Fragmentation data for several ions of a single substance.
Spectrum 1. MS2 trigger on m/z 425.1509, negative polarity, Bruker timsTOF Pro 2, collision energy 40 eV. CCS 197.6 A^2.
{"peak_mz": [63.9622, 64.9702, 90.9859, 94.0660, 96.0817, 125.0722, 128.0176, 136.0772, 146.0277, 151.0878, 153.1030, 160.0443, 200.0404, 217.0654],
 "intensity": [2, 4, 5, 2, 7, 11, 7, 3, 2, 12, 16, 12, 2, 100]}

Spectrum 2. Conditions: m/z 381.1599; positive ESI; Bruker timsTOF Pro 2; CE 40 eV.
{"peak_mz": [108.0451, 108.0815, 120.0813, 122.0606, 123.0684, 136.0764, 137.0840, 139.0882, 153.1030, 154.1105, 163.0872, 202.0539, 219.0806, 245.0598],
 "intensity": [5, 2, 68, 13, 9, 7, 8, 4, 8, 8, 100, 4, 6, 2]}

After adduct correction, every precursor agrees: 380.1527 from 425.1509 as [M+HCOO]-; 380.1526 from 381.1599 as [M+H]+.
Q: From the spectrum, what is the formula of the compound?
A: C17H24N4O4S
Q: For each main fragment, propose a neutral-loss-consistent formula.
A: from the [M+HCOO]- precursor, 217.0654 C8H13N2O3S-; 160.0443 C6H10NO2S-; 153.1030 C8H13N2O-; 151.0878 C8H11N2O-; 125.0722 C6H9N2O-
Q: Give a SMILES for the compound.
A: CNC(=O)C1CCS(=O)(=O)C12CN(C(=O)NCc1cnc(C)cc1C)C2
